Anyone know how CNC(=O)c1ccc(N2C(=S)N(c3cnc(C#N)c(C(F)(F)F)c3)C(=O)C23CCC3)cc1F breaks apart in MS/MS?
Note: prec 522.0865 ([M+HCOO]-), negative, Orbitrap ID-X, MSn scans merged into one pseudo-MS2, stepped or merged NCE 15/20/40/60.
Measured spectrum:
mid-size peaks (5-30%)	90.035 [C6H4N-], 96.045 [C5H6NO-], 109.046, 117.022, 136.056 [C8H7FN-], 193.077, 478.095 [C21H16F4N5O2S-]
big peaks (>30%)	44.998, 110.041 [C6H5FN-], 167.062, 249.104, 337.070
